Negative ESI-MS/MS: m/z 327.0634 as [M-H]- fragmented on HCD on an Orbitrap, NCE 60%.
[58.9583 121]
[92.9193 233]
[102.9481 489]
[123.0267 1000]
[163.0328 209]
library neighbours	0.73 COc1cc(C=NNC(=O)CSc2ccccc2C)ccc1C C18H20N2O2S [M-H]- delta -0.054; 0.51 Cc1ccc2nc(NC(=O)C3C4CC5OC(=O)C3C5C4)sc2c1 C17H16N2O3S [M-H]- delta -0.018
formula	C17H16N2OS2
smiles	Cc1ccc(SCC(=O)Nc2ccc3nc(C)sc3c2)cc1
